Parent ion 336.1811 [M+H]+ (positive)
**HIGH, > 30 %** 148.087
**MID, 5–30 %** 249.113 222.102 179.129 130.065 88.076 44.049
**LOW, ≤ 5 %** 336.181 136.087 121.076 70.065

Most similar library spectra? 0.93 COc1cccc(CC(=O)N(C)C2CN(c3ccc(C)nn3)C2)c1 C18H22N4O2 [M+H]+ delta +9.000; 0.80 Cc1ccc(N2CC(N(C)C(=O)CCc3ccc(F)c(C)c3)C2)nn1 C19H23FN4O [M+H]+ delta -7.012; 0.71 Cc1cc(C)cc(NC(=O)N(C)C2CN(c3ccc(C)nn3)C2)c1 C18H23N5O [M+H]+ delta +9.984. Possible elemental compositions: C11H25N7O3S (-0.4 ppm), C19H21N5O (-2.3 ppm), C16H30FNOS2 (-4.4 ppm), C12H26N5O4P (+4.7 ppm); 13 CHNOPSFCl formulas within 5 ppm. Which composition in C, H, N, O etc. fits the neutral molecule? C19H21N5O. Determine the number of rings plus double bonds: 12. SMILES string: Cc1ccc(N2CC(N(C)C(=O)Cc3c[nH]c4ccccc34)C2)nn1. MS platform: Orbitrap ID-X. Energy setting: 45% (normalized).
